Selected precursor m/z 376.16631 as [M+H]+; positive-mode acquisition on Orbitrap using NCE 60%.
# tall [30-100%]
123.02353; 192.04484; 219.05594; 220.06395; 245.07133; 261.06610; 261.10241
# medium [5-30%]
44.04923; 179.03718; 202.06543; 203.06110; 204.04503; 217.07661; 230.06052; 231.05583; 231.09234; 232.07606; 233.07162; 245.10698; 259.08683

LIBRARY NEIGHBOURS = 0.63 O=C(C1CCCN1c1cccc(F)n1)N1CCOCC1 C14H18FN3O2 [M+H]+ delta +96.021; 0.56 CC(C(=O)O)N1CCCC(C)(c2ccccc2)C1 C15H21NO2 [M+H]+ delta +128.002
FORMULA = C19H22FN3O4
FRAGMENTS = 233.07162 C12H10FN2O2+, 231.09234 C13H12FN2O+, 220.06395 C11H9FN2O2+, 219.05594 C11H8FN2O2+, 217.07661 C12H10FN2O+, 204.04503 C11H7FNO2+, 44.04923 C2H6N+
CLASS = Quinolines and derivatives / Quinoline carboxylic acids
SMILES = COc1c(N2CCNC(C)C2)c(F)cc2c(=O)c(C(=O)O)cn(C3CC3)c12
NAME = Gatifloxacin
